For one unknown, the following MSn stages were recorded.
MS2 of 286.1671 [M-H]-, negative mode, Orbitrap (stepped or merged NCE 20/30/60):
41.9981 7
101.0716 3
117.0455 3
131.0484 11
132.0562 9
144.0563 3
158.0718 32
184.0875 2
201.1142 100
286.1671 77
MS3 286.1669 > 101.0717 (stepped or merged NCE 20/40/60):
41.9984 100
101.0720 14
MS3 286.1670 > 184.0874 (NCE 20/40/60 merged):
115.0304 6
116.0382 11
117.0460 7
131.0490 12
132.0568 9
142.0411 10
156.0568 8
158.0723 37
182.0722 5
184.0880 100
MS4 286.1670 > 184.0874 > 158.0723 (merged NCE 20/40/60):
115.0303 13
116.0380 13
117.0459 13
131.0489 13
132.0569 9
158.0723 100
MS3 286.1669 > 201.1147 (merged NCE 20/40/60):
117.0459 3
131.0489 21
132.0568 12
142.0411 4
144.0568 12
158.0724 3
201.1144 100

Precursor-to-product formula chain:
C15H20N5O- -(C11H11N3)-> C4H9N2O-
C15H20N5O- -(C4H10N2O)-> C11H10N3- -(C2H2)-> C9H8N3-
C15H20N5O- -(C4H7NO)-> C11H13N4-
Question: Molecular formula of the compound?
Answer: C15H21N5O
Question: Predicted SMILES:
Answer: CN(C)CC(=O)N1CCN(c2cccc3[nH]cnc23)CC1
